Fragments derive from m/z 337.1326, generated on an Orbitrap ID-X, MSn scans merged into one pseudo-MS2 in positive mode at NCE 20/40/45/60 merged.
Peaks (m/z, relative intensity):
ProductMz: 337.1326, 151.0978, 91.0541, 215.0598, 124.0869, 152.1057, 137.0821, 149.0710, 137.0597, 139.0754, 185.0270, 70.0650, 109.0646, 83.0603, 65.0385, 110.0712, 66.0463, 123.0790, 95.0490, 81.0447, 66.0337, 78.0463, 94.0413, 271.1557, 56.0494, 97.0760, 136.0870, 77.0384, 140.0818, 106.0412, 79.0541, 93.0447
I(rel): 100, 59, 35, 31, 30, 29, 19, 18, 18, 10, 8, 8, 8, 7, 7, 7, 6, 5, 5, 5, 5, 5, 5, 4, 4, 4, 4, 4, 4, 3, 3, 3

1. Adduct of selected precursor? [M+H]+
2. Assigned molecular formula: C15H20N4O3S
3. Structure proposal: COc1ccc(S(=O)(=O)NCc2nccc(N(C)C)n2)cc1C
